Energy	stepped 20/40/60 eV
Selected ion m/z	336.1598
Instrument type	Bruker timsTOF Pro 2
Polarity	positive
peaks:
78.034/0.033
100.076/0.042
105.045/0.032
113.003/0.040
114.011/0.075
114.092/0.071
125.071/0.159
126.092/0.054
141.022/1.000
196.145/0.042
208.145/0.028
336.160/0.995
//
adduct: [M+H]+
formula: C16H22ClN5O
fragments: 141.022 C6H6ClN2+; 126.092 C7H12NO+; 125.071 C6H9N2O+; 114.092 C6H12NO+; 114.011 C5H5ClN+
rdbe: 8
smiles: C1(CNc2ccncc2Cl)OCCN(CC)C1c1ccnn1C
